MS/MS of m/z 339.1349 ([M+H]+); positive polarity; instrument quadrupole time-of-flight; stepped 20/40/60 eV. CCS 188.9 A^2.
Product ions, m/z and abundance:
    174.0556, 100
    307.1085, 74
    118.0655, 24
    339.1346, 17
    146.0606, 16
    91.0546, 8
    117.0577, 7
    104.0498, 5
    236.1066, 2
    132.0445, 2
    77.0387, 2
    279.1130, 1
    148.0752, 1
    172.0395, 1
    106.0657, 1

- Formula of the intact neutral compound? C19H18N2O4
- Which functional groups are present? ester, amide, lactam, methoxy, benzene ring
- Can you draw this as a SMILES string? COC(=O)c1ccc(C)c(NC(=O)c2ccc3c(c2)CCC(=O)N3)c1
- Record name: methyl 4-methyl-3-(2-oxo-1,2,3,4-tetrahydroquinoline-6-amido)benzoate
